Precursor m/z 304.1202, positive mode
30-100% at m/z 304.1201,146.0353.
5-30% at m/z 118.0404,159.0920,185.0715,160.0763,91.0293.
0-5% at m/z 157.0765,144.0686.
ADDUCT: [M+H]+
NEUTRAL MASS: 303.1120
CANDIDATE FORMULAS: C9H15ClFN9 (+2.1 ppm), C17H13N5O (+3.0 ppm), C10H23Cl2N3O3 (+4.2 ppm), C9H23ClN3O4P (+4.8 ppm), C10H22FNO6S (-7.5 ppm); 35 CHNOPSFCl formulas within 10 ppm
FORMULA: C17H13N5O
RDBE: 14
GROUPS: amide, benzene ring, pyridine, pyrazole, pyrimidine
SMILES: Cc1ccc(NC(=O)c2cnn3cccnc23)c2cccnc12
INSTRUMENT: Bruker timsTOF Pro 2
COLLISION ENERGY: 20/40/60 eV combined
CCS: 171.9
